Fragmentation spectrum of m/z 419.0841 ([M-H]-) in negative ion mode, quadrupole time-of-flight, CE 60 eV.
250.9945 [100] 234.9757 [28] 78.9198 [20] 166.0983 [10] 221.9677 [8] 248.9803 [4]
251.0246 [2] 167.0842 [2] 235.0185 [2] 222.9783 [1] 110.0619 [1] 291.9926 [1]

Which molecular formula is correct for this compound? C17H21BrN6O2. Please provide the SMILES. [nH]1nc(-c2ccc(Br)cc2)nc1CNC(=O)CN1CCC(C(N)=O)CC1.
